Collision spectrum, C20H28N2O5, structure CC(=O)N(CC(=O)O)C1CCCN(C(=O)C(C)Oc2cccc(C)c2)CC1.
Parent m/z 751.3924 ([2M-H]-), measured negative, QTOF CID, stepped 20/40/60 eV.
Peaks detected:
107.049	5	C7H7O-
333.182	31	C18H25N2O4-
375.193	100	C20H27N2O5-
Ion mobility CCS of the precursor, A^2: 266.5
